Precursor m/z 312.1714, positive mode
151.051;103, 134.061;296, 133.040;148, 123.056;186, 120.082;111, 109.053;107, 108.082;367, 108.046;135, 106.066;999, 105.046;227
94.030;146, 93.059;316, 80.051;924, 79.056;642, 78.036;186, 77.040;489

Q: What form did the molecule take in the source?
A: [M+H]+
Q: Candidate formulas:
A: C10H23ClFN7O (+1.5 ppm), C18H21N3O2 (+2.4 ppm), C8H22FN9OS (-3.5 ppm), C8H19F2N9O2 (+3.7 ppm), C10H26ClN7S (-5.7 ppm); 24 CHNOPSFCl formulas within 10 ppm
Q: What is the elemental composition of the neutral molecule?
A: C18H21N3O2
Q: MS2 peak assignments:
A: 108.082 C7H10N+, 106.066 C7H8N+, 93.059 C6H7N+, 80.051 C5H6N+, 77.040 C6H5+
Q: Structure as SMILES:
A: O=C(NCc1ccnc(OCC2CC2)c1)c1cccn1C1CC1
Q: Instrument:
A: Bruker timsTOF Pro 2
Q: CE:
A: 60 eV
Q: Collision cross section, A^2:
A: 179.1
